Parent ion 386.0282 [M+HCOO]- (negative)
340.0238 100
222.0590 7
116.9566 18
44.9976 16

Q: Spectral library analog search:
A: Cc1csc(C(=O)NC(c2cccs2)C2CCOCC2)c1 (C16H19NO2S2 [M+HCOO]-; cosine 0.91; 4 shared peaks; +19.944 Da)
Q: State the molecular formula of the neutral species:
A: C15H16ClNO2S2
Q: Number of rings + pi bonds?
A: 8
Q: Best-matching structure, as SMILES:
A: s1c(Cl)ccc1C(=O)NCC1(c2ccsc2)CCOCC1
Q: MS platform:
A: Orbitrap ID-X
Q: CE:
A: 20% (normalized)
